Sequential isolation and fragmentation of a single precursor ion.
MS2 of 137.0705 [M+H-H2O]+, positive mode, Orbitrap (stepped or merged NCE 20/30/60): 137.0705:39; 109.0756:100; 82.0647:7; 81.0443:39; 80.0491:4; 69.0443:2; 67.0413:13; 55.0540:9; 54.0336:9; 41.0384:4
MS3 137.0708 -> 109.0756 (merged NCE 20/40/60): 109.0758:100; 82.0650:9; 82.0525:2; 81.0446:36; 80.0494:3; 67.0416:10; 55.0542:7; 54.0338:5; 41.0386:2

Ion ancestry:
C7H9N2O+ -(CO)-> C6H9N2+
Which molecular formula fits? C7H10N2O2. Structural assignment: c1(CC(C)C(=O)O)cnc[nH]1.
